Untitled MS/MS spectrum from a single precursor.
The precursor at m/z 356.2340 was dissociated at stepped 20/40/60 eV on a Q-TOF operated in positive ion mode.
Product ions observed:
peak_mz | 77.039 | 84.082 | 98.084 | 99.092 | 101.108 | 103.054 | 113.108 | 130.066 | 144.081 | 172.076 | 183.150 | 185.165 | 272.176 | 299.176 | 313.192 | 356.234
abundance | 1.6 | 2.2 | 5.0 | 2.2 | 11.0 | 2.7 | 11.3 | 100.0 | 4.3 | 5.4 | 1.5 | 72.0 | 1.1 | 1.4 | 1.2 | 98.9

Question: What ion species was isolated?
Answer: [M+H]+
Question: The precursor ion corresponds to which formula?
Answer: C21H30N3O2+
Question: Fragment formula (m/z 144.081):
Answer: C10H10N+
Question: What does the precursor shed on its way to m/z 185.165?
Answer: C11H9NO
Question: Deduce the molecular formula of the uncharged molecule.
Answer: C21H29N3O2
Question: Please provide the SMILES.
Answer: CC1CN(C2CCOCC2)CCN1C(=O)CCc1ccc2[nH]ccc2c1
Question: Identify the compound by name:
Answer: 3-(1H-indol-5-yl)-1-[(2R)-2-methyl-4-(oxan-4-yl)piperazin-1-yl]propan-1-one
